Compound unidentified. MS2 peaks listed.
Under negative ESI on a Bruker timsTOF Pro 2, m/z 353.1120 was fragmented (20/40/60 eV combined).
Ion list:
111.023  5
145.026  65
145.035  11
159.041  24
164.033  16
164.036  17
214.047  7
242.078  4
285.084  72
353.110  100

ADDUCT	[M-H]-
FORMULA	C17H17F3N2O3
SMILES	CC(NC(=O)c1ccco1)C(=O)N(C)Cc1ccc(C(F)(F)F)cc1
